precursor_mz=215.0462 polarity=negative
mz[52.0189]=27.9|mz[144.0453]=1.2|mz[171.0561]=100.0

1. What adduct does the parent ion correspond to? [M-H]-
2. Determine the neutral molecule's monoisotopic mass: 216.0535
3. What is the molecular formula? C11H8N2O3
4. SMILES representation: c1cccc(-n2nc(C(=O)O)ccc2=O)c1
5. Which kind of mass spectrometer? Orbitrap ID-X
6. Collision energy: stepped or merged NCE 15/20/60
